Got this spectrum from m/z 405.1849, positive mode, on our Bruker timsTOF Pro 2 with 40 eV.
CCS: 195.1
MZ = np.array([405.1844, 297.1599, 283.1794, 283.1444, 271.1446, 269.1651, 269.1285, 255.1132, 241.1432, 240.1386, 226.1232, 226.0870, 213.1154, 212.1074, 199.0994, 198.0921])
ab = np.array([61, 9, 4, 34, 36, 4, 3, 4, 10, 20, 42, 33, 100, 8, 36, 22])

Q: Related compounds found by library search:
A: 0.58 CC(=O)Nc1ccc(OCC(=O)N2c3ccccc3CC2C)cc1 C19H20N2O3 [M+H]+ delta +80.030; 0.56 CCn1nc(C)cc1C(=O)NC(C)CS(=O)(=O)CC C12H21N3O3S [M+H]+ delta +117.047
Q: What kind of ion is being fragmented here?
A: [M+H]+
Q: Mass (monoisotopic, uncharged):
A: 404.1770
Q: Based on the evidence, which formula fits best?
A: C21H28N2O4S
Q: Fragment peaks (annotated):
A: 297.1599 C18H21N2O2+; 283.1444 C17H19N2O2+; 271.1446 C16H19N2O2+; 226.0870 C14H12NO2+; 198.0921 C13H12NO+
Q: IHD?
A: 9
Q: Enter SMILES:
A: CCN(C(=O)c1cc(C2CC2)nc2ccc(OC)cc12)C(C)CS(=O)(=O)CC
Q: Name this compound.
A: 2-cyclopropyl-N-[1-(ethanesulfonyl)propan-2-yl]-N-ethyl-6-methoxyquinoline-4-carboxamide
